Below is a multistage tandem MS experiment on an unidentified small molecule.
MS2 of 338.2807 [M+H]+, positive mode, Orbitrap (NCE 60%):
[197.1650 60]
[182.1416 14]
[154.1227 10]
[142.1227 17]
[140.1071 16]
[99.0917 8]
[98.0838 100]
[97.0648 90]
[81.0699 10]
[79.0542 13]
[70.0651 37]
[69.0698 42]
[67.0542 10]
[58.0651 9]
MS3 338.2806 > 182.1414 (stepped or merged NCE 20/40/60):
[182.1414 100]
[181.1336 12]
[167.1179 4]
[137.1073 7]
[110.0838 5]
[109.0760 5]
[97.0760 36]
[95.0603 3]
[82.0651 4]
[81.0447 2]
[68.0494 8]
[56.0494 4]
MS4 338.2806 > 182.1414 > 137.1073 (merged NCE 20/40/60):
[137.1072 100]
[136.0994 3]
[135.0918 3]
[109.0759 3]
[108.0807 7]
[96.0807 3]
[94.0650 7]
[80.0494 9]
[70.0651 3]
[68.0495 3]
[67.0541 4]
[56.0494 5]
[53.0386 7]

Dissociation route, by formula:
C19H36N3O2+ -(C9H18NO)-> C10H18N2O+ -(C2H5O)-> C8H13N2+
Formula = C19H35N3O2
Smiles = CC1CCCC(NC(=O)CN2CCN(CCC3CCOC3)CC2)C1
